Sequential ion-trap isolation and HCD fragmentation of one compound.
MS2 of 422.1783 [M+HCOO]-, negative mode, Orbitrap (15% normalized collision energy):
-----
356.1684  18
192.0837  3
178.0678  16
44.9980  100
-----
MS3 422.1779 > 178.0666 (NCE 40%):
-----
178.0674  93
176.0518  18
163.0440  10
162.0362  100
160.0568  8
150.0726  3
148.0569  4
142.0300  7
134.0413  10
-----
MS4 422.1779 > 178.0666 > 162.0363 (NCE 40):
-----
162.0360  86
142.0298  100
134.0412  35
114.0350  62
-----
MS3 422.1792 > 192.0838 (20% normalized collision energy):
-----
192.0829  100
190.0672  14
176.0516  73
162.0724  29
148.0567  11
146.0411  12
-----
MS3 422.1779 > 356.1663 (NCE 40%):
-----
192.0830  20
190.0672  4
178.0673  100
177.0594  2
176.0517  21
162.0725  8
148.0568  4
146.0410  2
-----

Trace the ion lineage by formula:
C22H26F2NO5- -(CH3FO2)-> C21H23FNO3-
Formula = C21H25F2NO3
Smiles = CC(C)Oc1ccc(C(O)CNC(=O)CC(C)c2ccc(F)cc2F)cc1
